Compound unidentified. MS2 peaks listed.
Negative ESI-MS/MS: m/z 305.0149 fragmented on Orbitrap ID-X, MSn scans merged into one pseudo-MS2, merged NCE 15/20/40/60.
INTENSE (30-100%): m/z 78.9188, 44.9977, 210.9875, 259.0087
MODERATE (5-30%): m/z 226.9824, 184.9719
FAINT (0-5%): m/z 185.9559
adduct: [M+HCOO]-
neutral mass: 260.0160
precursor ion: C10H14BrN2O4-
fragments: 259.0087 C9H12BrN2O2-, 226.9824 C8H8BrN2O-, 210.9875 C8H8BrN2-, 184.9719 C6H6BrN2-, 78.9188 Br-
neutral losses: CH2O2 (formic acid from the adduct) to 259.0087
formula: C9H13BrN2O2
rdbe: 4
name: 2-[(5-bromo-6-methylpyridin-2-yl)amino]propane-1,3-diol
smiles: c1(C)nc(NC(CO)CO)ccc1Br
